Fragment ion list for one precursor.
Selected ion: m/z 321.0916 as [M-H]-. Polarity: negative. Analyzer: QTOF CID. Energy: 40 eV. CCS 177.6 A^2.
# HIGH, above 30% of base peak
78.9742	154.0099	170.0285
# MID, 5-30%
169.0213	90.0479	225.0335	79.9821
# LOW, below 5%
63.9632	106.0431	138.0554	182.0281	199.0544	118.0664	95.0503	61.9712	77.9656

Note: [M-H]- assumed; M = 321.0916 + 1.0073 = 322.0989 Da.
Candidate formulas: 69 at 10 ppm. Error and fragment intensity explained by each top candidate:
C15H18N2O4S +0.5 ppm, 100%
C10H19ClN6O2S +3.1 ppm, 100%
C9H19N6O3PS +3.7 ppm, 100%
Result: C15H18N2O4S (+0.5 ppm, RDBE 8). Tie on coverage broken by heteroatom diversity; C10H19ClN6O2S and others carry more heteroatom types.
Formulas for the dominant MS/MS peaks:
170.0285 C7H8NO2S-, loss of C8H9NO2
169.0213 C7H7NO2S-, loss of C8H10NO2
154.0099 C7H6O2S-, loss of C8H11N2O2
90.0479 C7H6-, loss of C8H11N2O4S
78.9742 HNO2S-, loss of C15H16NO2
Here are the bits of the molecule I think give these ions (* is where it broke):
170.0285 *Cc1ccc(S(N)(=O)=O)cc1
169.0213 *Cc1ccc(S(N)(=O)=O)cc1
154.0099 *Cc1ccc(S(*)(=O)=O)cc1
90.0479 *Cc1ccc(*)cc1
Taken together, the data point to Cc1cc(C(=O)NCCc2ccc(S(N)(=O)=O)cc2)c(C)o1 (C15H18N2O4S).
